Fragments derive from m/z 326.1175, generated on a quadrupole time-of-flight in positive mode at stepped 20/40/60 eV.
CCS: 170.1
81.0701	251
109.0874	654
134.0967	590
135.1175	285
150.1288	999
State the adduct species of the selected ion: [M+H-H2O]+. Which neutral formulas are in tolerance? C14H21N3O5S (+1.7 ppm), C17H18ClN5O (+2.3 ppm), C17H20F3NOS (-2.9 ppm), C9H22ClN7O3S (+4.2 ppm), C15H14FN7O2 (+4.3 ppm); 67 CHNOPSFCl formulas within 10 ppm. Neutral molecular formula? C14H21N3O5S. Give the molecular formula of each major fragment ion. 150.1288 C10H16N+, 135.1175 C10H15+, 134.0967 C9H12N+, 109.0874 C7H11N+, 81.0701 C6H9+. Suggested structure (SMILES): CC1(C)CN(S(=O)(=O)c2[nH]ncc2C(=O)O)CC2(CCCC2)O1.
